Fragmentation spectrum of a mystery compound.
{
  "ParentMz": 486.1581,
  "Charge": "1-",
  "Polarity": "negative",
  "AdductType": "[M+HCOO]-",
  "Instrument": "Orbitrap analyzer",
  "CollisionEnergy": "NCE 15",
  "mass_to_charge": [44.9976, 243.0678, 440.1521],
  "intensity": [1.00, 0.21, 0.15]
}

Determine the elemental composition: C25H20FN5O2
Propose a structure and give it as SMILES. c12ccccc1c(C(=O)NCCn1ncc3c(=O)n(Cc4ccc(F)cc4)cnc31)ccc2
